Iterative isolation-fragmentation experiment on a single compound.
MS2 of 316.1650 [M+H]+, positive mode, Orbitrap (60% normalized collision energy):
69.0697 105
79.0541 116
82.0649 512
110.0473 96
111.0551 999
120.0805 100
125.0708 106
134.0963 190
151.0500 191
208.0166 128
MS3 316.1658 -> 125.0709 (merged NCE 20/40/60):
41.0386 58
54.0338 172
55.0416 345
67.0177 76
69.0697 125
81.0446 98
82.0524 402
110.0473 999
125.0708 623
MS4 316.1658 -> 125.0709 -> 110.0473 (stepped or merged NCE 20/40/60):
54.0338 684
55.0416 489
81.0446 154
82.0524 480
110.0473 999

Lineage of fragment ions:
C17H22N3O3+ -(C11H13NO2)-> C6H9N2O+ -(CH3)-> C5H6N2O+
Formula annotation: C17H21N3O3
Molecule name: EiM08-38832
In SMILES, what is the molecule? COc1ncccc1NC(=O)CC1(n2cccc2)CCOCC1
